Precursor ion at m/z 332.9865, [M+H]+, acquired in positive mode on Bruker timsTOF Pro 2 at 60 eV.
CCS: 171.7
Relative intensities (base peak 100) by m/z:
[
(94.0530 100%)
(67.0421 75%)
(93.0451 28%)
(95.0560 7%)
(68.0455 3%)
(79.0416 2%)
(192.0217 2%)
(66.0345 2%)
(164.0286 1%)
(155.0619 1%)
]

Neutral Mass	331.9789
Fragments	94.0530 C5H6N2+, 93.0451 C5H5N2+
Formula	C12H10Cl2N2O3S
Smiles	COc1c(S(=O)(=O)Nc2cccnc2)ccc(Cl)c1Cl
